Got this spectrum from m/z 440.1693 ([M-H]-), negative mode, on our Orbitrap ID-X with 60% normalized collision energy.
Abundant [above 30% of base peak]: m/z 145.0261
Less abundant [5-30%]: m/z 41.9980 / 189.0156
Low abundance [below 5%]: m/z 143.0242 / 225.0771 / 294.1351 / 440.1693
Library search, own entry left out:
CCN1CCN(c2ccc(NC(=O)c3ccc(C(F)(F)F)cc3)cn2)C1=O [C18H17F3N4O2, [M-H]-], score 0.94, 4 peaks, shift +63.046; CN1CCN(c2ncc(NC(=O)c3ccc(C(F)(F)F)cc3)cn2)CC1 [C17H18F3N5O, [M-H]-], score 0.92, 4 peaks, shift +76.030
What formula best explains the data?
C23H22F3N5O
Annotated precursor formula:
C23H21F3N5O-
Any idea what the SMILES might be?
CN1CCN(c2ccc(-c3cccc(NC(=O)c4ccc(C(F)(F)F)cc4)c3)nn2)CC1
